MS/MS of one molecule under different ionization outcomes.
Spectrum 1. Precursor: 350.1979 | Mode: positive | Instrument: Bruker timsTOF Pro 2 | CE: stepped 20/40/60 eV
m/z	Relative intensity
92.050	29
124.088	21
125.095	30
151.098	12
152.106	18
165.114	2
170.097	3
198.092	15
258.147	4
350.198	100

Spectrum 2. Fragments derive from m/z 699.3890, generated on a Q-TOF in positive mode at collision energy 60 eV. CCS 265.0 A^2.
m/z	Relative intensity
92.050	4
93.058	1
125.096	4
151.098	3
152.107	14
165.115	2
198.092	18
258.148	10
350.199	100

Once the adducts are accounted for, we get 349.1906 from 350.1979 as [M+H]+, 349.1909 from 699.3890 as [2M+H]+.
What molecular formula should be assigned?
C20H23N5O
Base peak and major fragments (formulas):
from the [M+H]+ precursor, 258.147 C14H18N4O+, 198.092 C13H12NO+, 151.098 C7H11N4+, 124.088 C6H10N3+, 92.050 C6H6N+
Annotated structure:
CCc1nnc2n1CCN(Cc1ccc(OCc3ccccn3)cc1)C2
